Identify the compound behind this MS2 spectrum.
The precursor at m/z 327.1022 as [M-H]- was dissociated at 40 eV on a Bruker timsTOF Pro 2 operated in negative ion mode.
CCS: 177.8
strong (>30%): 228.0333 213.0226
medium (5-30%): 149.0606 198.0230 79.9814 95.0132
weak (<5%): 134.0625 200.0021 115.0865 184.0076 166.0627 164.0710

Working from [M-H]-: M = 327.1022 + 1.0073 = 328.1095 Da.
Taking C14H20N2O5S from the 70 candidates at 10 ppm (+0.6 ppm error, RDBE 6).
Interpretation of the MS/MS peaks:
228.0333 C9H10NO4S-, loss of C5H9NO
213.0226 C9H9O4S-, loss of C5H10N2O
198.0230 C8H8NO3S-, loss of C6H11NO2
149.0606 C9H9O2-, loss of C5H10N2O3S
79.9814 H2NO2S-, loss of C14H17NO3
Correct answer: CNC(=O)CCCNS(=O)(=O)c1ccc2c(c1)OCCCO2 with formula C14H20N2O5S
